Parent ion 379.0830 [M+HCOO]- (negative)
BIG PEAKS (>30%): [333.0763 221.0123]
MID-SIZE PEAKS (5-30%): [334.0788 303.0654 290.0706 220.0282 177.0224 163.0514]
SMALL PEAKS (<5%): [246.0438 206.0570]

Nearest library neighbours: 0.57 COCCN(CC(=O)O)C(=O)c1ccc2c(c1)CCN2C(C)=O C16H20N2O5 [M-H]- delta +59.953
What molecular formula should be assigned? C15H15ClN4O3
For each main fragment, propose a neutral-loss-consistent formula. 333.0763 C15H14ClN4O3-; 303.0654 C14H12ClN4O2-; 290.0706 C14H13ClN3O2-; 246.0438 C12H9ClN3O-; 220.0282 C10H7ClN3O-; 177.0224 C9H6ClN2-; 163.0514 C8H7N2O2-
Assigned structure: NC(=O)C1COCCN1C(=O)c1cnn(-c2cccc(Cl)c2)c1
Instrument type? Bruker timsTOF Pro 2
Collision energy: 20 eV
Collision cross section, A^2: 183.2
